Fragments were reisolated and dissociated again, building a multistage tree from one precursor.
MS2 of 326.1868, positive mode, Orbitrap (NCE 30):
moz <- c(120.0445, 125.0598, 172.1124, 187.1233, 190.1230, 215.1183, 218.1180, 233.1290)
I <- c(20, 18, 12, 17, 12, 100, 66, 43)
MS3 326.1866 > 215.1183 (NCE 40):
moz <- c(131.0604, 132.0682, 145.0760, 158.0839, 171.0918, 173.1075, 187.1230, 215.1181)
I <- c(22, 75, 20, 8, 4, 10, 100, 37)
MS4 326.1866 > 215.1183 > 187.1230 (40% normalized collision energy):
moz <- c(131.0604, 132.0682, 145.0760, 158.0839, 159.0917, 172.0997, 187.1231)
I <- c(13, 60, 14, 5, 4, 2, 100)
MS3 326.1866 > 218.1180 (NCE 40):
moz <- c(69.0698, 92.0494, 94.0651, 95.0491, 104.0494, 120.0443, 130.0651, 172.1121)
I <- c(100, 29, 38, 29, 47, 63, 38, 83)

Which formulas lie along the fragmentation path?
C19H24N3O2+ -(C6H9NO)-> C13H15N2O+ -(CO)-> C12H15N2+
C19H24N3O2+ -(C6H8N2)-> C13H16NO2+
{"adduct": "[M+H]+", "formula": "C19H23N3O2", "smiles": "C(CCCCC(=O)Nc1ccccc1)C(=O)Nc1ccccc1N"}
